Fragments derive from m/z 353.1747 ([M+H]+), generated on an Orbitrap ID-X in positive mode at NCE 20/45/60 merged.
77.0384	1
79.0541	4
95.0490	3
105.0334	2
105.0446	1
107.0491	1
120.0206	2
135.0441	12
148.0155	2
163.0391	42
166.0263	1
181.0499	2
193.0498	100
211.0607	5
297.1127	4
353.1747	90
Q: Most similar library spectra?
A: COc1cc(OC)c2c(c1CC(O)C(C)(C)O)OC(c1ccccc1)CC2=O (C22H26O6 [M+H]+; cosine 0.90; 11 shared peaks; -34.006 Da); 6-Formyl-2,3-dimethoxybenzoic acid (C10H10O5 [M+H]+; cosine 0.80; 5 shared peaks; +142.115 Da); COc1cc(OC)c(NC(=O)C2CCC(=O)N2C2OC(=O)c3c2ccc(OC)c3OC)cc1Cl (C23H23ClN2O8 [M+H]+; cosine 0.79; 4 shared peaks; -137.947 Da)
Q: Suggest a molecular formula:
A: C22H24O4
Q: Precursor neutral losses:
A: C4H8 (butene) to 297.1127
Q: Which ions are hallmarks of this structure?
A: 135.0441 = methylenedioxybenzyl or methoxybenzoyl, 105.0334 = benzoyl
Q: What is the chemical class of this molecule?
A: Phenylpropanoids and polyketides > Flavonoids > Flavans
Q: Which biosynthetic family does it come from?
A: Shikimates and Phenylpropanoids; Flavonoids
Q: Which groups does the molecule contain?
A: ketone; methoxy; benzene ring; prenyl
Q: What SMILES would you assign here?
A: COc1cc(OC)c2c(c1CC=C(C)C)OC(c1ccccc1)CC2=O
Q: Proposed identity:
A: candidone
